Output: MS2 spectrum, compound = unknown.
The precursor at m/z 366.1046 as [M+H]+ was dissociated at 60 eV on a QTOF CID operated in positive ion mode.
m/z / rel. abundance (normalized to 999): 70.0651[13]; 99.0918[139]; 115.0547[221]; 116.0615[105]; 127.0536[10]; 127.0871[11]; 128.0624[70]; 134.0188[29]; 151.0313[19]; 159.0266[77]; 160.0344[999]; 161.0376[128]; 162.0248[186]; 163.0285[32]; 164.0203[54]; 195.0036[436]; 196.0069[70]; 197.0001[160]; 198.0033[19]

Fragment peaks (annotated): 195.0036 C10H8ClS+; 160.0344 C10H8S+; 159.0266 C10H7S+; 99.0918 C5H11N2+
How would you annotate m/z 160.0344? C10H8S+
Formula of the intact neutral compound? C17H20ClN3O2S
Name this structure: N-[(5-chloro-3-methyl-1-benzothiophen-2-yl)methyl]-2-(4-methyl-3-oxopiperazin-1-yl)acetamide
Write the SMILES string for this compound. Cc1c(CNC(=O)CN2CCN(C)C(=O)C2)sc2ccc(Cl)cc12
